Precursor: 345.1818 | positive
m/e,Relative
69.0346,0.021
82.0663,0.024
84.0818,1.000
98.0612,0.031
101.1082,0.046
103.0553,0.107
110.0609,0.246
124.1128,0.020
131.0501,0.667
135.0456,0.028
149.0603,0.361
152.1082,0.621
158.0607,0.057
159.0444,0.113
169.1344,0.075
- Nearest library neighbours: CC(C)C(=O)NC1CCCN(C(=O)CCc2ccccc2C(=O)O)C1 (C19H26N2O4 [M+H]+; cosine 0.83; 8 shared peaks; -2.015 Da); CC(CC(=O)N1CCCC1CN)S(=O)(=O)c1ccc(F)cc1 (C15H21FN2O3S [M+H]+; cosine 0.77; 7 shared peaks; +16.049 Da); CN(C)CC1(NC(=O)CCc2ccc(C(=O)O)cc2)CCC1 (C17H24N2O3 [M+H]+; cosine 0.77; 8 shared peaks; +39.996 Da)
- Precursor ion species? [M+H]+
- Neutral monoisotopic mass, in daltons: 344.1736
- Molecular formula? C19H24N2O4
- Label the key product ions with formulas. 152.1082 C9H14NO+; 131.0501 C9H7O+; 84.0818 C5H10N+
- Does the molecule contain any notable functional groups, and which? carboxylic acid; amide; benzene ring; piperidine
- Top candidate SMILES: O=C(CCc1ccccc1C(=O)O)NC1CCN(C(=O)C2CC2)CC1
- Any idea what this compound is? 2-{2-[(1-cyclopropanecarbonylpiperidin-4-yl)carbamoyl]ethyl}benzoic acid
- Which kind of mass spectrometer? Bruker timsTOF Pro 2
- Which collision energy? 40 eV
- CCS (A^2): 178.9
